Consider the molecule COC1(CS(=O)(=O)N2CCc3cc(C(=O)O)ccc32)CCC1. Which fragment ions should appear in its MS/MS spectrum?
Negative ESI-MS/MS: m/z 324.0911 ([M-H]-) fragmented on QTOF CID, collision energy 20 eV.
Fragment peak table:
strong (>30%): 161.0487 324.0915
medium (5-30%): 163.0438 280.1020
weak (<5%): 117.0588 132.0456 160.0408 181.0211 216.1398
Ion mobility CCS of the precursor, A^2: 180.6
